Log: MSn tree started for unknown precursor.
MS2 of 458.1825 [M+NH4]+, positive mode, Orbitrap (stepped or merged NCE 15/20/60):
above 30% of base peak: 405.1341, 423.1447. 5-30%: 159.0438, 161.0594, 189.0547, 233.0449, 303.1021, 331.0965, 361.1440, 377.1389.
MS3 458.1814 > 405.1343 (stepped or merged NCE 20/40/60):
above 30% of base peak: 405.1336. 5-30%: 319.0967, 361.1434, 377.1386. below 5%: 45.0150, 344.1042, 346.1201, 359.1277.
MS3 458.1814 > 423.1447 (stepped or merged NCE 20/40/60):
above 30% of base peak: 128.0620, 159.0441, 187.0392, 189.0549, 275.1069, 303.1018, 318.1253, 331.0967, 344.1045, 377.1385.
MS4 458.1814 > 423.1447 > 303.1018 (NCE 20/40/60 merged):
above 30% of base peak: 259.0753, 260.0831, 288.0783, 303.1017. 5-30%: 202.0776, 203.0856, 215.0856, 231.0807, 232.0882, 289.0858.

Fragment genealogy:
C24H28NO8+ -(H7NO2)-> C24H21O6+
C24H28NO8+ -(H5NO)-> C24H23O7+ -(C4H8O4)-> C20H15O3+
Formula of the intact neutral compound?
C24H24O8
NP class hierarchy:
Polyketides; Aromatic polyketides
Compound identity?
Auranticin A
Proposed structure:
CC=C(C)c1cc(OC)c(C)c2c1Oc1c(CO)c(O)cc(C(C)=CC(=O)O)c1C(=O)O2
